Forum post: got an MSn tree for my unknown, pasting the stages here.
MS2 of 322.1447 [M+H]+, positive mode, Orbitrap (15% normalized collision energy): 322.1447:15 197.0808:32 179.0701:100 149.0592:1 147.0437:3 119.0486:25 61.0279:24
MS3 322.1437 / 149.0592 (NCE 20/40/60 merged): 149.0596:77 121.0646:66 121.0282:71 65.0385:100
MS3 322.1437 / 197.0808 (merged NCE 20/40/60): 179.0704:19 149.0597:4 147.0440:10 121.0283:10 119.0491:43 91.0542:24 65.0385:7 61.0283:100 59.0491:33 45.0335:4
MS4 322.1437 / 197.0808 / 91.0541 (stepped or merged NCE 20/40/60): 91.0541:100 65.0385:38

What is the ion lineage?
C20H20NO3+, minus C11H11NO gives C9H9O2+
Question: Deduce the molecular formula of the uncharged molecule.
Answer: C20H19NO3
Question: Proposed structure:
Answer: COCCOc1ccccc1C(=O)Nc1cccc2ccccc12
Question: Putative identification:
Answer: 2-(2-methoxyethoxy)-N-(1-naphthyl)benzamide
